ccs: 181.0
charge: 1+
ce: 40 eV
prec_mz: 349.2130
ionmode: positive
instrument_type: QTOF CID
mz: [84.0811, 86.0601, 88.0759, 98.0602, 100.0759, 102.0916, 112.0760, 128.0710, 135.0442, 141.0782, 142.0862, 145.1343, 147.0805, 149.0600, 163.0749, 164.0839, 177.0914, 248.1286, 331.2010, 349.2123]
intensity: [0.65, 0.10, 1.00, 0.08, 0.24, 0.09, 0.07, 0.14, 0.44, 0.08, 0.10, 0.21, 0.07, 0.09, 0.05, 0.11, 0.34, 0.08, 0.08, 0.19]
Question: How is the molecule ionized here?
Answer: [M+H]+
Question: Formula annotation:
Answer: C19H28N2O4
Question: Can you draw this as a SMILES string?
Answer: CN(C)CC1CN(C(=O)COc2cccc3c2OC(C)(C)C3)CCO1
Question: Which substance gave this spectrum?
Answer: 2-[(2,2-dimethyl-2,3-dihydro-1-benzofuran-7-yl)oxy]-1-{2-[(dimethylamino)methyl]morpholin-4-yl}ethan-1-one
